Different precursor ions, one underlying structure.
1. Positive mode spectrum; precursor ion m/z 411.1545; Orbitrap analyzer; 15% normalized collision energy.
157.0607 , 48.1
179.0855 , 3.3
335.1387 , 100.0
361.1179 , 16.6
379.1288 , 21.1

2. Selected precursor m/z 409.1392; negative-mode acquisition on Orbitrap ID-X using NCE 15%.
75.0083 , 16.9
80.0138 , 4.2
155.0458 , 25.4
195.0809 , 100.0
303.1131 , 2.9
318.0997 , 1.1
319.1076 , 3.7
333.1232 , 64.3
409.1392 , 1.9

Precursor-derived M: 410.1472 from 411.1545 as [M+H]+, 410.1465 from 409.1392 as [M-H]-.
Q: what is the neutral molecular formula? C22H22N2O6. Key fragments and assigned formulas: from the [M-H]- precursor, 333.1232 C20H17N2O3-, 319.1076 C19H15N2O3-, 195.0809 C14H11O-, 155.0458 C6H7N2O3-, 75.0083 C2H3O3-. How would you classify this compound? Diphenylmethanes. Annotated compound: Darusentan. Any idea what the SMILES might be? COc1cc(OC)nc(OC(C(=O)O)C(OC)(c2ccccc2)c2ccccc2)n1.
